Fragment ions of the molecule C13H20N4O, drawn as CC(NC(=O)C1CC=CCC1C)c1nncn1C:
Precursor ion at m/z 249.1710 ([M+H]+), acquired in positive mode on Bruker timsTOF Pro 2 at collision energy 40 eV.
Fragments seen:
large (above 30% of base peak): [84.056; 95.086]
medium (5-30%): [93.070; 110.072; 127.098]
small (below 5%): [67.055]
Ion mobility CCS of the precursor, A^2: 160.2
